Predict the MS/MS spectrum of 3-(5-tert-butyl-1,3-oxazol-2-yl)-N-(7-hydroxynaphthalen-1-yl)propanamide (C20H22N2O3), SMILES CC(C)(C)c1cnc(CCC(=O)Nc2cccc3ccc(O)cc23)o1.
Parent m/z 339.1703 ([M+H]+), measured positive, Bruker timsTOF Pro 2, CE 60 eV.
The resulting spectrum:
tall (above 30% of base peak):
79.055 81.070 98.097 [C6H12N+] 134.097 [C9H12N+] 183.068 [C12H9NO+] 196.076 [C13H10NO+]
medium (5-30%):
77.039 [C6H5+] 96.081 [C6H10N+] 100.040 115.055 [C9H7+] 143.050 [C10H7O+] 182.060 [C12H8NO+]
Ion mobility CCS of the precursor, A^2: 190.2
